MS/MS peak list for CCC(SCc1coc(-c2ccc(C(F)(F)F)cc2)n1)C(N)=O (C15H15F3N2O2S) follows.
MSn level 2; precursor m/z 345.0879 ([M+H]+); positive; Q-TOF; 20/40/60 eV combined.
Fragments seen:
102.0465   4; 151.0358   37; 171.0421   100; 198.0530   30 [C10H7F3N+]; 226.0478   32 [C11H7F3NO+]; 300.0668   52 [C14H13F3NOS+]; 302.0629   3; 328.0615   3 [C15H13F3NO2S+]; 345.0884   12 [C15H16F3N2O2S+]
